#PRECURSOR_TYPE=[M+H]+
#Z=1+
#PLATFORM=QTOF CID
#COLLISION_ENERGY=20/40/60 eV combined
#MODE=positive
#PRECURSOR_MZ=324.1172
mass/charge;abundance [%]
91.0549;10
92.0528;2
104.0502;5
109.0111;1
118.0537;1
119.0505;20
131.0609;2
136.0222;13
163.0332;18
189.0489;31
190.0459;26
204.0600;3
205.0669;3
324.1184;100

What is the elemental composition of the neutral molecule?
C18H17N3OS
Name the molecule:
3-methyl-N-{1-[4-(pyridin-3-yl)-1,3-thiazol-2-yl]ethyl}benzamide
Please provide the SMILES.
CC(NC(=O)c1cccc(C)c1)c1nc(-c2cccnc2)cs1
